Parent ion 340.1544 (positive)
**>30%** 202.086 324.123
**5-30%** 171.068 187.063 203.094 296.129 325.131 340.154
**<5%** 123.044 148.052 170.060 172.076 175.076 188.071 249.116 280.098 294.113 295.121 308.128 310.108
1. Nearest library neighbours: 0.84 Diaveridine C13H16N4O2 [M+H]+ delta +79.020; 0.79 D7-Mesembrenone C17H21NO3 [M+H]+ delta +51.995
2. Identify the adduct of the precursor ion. [M+H]+
3. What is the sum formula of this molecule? C20H21NO4
4. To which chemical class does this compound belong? Benzylisoquinolines
5. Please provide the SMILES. COc1ccc(Cc2nccc3cc(OC)c(OC)cc23)cc1OC
6. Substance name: papaverine
7. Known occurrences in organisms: Papaver somniferum, Papaver triniifolium, Papaver armeniacum, among others
8. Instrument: Orbitrap ID-X
9. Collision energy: 45% (normalized)
